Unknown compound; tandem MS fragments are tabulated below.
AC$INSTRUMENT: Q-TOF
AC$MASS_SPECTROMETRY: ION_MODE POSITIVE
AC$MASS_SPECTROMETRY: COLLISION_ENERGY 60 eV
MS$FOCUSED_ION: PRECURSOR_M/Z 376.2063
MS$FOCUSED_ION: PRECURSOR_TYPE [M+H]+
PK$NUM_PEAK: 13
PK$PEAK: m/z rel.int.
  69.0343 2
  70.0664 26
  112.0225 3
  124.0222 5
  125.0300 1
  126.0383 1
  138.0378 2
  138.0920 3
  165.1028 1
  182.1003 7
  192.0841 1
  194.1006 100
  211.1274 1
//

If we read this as [M+H]+, the neutral should be 376.2063 - 1.0073 = 375.1990 Da.
Accurate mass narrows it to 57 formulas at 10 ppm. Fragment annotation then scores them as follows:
C17H30FN3O3S -0.4 ppm, 83%
C18H34NO3PS -1.8 ppm, 82%
C19H34ClNO2S -2.3 ppm, 81%
C20H29N3O2S +2.6 ppm, 83%
C17H33N3O2S2 -6.4 ppm, 83%
C20H29N3O2S or C17H33N3O2S2? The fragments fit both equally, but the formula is C20H29N3O2S (+2.6 ppm, RDBE 8).
Fragment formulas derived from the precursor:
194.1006 C11H16NS+, loss of C9H14N2O2
182.1003 C10H16NS+, loss of C10H14N2O2
138.0920 C8H12NO+, loss of C12H18N2OS
124.0222 C6H6NS+, loss of C14H24N2O2
112.0225 C5H6NS+, loss of C15H24N2O2
70.0664 C4H8N+, loss of C16H22N2O2S; pyrrolinium (proline/pyrrolidine immonium)
Assign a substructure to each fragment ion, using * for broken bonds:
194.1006 *CCc1nc(C2CCCCC2)cs1
182.1003 *Cc1nc(C2CCCCC2)cs1
138.0920 *C1CCCN1C(=O)C1CC1
112.0225 *CCc1nc(*)cs1
Taken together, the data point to C1CCC(c2csc(CCNC(=O)C3CCCN3C(=O)C3CC3)n2)CC1 (C20H29N3O2S).
The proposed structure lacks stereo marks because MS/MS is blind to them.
